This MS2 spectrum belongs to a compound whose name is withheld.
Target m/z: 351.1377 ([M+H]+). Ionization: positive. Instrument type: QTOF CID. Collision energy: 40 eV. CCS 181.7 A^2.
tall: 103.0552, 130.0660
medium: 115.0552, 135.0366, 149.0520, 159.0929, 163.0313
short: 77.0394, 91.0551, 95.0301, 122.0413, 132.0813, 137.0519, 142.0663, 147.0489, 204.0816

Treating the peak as [M+H]+ leaves a neutral of 351.1377 - 1.0073 = 350.1304 Da.
Formula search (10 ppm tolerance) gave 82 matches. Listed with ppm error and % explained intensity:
C15H16F2N6O2 +0.4 ppm, 100%
C16H20FN4O2P -1.0 ppm, 100%
C17H20ClFN4O -1.6 ppm, 100%
C18H15FN6O +3.7 ppm, 100%
While C18H15FN6O and C15H16F2N6O2 explain an equal share of the peaks, the assignment goes to C18H15FN6O (+3.7 ppm, RDBE 14).
Breaking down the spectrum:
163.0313 C8H4FN2O+, loss of C10H12N4
149.0520 C8H6FN2+, loss of C10H10N4O
137.0519 C7H6FN2+, loss of C11H10N4O
135.0366 C7H4FN2+, loss of C11H12N4O
Fragment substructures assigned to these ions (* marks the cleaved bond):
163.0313 *c1nc(-c2ccccc2F)no1
Identity: 1-{[3-(2-fluorophenyl)-1,2,4-oxadiazol-5-yl]methyl}-5-(2-phenylethyl)-1H-1,2,3,4-tetrazole, C18H15FN6O, structure Fc1ccccc1-c1noc(Cn2nnnc2CCc2ccccc2)n1.
